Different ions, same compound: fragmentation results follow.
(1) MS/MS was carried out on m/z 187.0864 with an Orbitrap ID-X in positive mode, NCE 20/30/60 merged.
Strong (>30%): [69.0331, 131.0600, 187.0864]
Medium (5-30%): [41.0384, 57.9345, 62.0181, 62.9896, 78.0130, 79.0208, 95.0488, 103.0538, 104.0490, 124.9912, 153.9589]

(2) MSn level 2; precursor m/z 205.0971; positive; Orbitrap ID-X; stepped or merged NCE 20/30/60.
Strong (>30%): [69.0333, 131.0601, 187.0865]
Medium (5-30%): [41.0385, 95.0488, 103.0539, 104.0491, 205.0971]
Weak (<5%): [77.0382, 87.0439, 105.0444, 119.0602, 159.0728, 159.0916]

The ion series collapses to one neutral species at 204.0897 from 187.0864 as [M+H-H2O]+; 204.0898 from 205.0971 as [M+H]+.
- Formula: C11H12N2O2
- Fragment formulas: from the [M+H]+ precursor, 187.0865 C11H11N2O+, 131.0601 C8H7N2+, 77.0382 C6H5+, 69.0333 C4H5O+, 41.0385 C3H5+
- Which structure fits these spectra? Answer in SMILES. C(=O)(O)C(C)Cn1ncc2ccccc21
